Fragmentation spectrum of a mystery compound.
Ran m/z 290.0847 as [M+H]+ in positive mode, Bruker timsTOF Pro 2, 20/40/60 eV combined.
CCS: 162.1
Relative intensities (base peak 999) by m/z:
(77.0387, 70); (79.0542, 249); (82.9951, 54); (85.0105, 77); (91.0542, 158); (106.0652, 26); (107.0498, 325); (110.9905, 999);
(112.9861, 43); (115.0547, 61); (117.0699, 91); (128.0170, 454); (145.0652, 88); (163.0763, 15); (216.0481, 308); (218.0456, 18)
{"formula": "C15H15NO3S", "smiles": "CC(C(=O)O)C(NC(=O)c1cccs1)c1ccccc1"}
